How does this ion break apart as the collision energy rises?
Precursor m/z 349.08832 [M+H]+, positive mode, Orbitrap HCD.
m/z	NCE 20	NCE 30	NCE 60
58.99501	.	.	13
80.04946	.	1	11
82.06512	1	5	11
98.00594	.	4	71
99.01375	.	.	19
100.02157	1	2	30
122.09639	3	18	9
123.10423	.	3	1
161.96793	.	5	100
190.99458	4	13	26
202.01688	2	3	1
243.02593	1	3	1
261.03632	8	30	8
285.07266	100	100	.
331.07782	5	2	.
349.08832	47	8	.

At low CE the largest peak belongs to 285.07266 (C12H17N2O2S2+); by high CE, 161.96793 (C4H4NO2S2+) is largest.
Fragments: 285.07266 C12H17N2O2S2+, 261.03632 C9H13N2O3S2+, 190.99458 C5H7N2O2S2+, 161.96793 C4H4NO2S2+, 122.09639 C8H12N+, 100.02157 C4H6NS+, 99.01375 C4H5NS+, 98.00594 C4H4NS+
Formula: C13H20N2O5S2
Smiles: Cc1ncc(S(=O)(=O)N2CCC(O)(C(C)(C)C(=O)O)CC2)s1
